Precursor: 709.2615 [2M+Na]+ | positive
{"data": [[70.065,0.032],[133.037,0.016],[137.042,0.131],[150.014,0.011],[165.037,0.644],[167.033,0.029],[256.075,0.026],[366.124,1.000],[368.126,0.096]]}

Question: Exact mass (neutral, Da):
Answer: 343.1354
Question: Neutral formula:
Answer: C18H21N3O2S
Question: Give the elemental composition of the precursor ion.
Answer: C36H42N6NaO4S2+
Question: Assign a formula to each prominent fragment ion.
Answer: 165.037 C9H9OS+; 137.042 C8H9S+; 70.065 C4H8N+
Question: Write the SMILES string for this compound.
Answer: c1(C)ccc(C2CC2C(=O)N2CCCC2c2noc(C3CC3)n2)s1
Question: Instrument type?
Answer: Bruker timsTOF Pro 2
Question: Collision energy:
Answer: 60 eV
Question: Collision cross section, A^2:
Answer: 255.6
